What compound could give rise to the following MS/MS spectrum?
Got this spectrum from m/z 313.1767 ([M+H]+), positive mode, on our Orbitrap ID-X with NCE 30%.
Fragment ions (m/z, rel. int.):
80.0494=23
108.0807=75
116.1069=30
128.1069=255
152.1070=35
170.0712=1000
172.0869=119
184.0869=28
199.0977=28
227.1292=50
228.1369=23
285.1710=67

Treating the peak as [M+H]+ leaves a neutral of 313.1767 - 1.0073 = 312.1694 Da.
Note: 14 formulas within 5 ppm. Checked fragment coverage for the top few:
C12H25FN2O6 -0.8 ppm, 25%
C16H20N6O -1.4 ppm, 100%
C13H29FN2OS2 -3.6 ppm, 25%
Of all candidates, C16H20N6O explains the product ions best (-1.4 ppm, RDBE 10).
What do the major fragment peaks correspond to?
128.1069 C7H14NO+, loss of C9H7N5
116.1069 C6H14NO+, loss of C10H7N5
108.0807 C7H10N+, loss of C9H11N5O
Substructure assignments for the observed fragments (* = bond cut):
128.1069 *CN1CC(C)OC(C)C1
116.1069 *N1CC(C)OC(C)C1
Our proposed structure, CC1CN(Cc2cn(-c3ccc4nc[nH]c4c3)nn2)CC(C)O1, matches the formula C16H20N6O.
